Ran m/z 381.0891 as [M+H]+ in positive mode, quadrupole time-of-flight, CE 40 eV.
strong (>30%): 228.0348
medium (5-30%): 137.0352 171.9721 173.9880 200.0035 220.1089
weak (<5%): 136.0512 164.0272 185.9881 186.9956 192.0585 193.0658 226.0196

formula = C17H18Cl2N4O2
name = N-[1-(2,4-dichlorophenyl)piperidin-3-yl]-2H,3H-pyrazolo[3,2-b][1,3]oxazole-6-carboxamide
smiles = O=C(NC1CCCN(c2ccc(Cl)cc2Cl)C1)c1cc2n(n1)CCO2
